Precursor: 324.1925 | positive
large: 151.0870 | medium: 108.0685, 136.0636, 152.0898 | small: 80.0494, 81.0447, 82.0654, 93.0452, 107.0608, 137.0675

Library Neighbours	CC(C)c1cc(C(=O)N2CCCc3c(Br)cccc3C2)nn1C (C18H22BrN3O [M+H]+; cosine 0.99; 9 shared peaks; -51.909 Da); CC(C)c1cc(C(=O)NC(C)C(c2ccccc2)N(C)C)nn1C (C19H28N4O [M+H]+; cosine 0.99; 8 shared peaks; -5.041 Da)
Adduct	[M+H]+
Formula	C16H25N3O4
Fragments	151.0870 C8H11N2O+; 136.0636 C7H8N2O+; 108.0685 C6H8N2+
Groups	carboxylic acid; amide; pyrazole
Smiles	CC(C)c1cc(C(=O)N(CCC(=O)O)C2CCOCC2)nn1C
Name	3-{1-[1-methyl-5-(propan-2-yl)-1H-pyrazol-3-yl]-N-(oxan-4-yl)formamido}propanoic acid
Instrument	Bruker timsTOF Pro 2
Collision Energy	60 eV
Ccs	179.0
